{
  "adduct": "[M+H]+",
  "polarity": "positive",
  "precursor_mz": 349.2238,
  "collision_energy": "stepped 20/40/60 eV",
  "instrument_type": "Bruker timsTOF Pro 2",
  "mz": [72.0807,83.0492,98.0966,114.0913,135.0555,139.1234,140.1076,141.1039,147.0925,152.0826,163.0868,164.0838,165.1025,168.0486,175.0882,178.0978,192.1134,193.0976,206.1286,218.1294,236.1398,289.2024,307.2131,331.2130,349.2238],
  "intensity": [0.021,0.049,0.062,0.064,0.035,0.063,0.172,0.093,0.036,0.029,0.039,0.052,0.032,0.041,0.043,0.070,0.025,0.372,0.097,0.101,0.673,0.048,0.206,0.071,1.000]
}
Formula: C18H28N4O3
Smiles: CC(=O)N1CCN(C(=O)c2cc(C3CCOCC3)nn2C)C(C)(C)C1
Name: 1-{3,3-dimethyl-4-[1-methyl-3-(oxan-4-yl)-1H-pyrazole-5-carbonyl]piperazin-1-yl}ethan-1-one
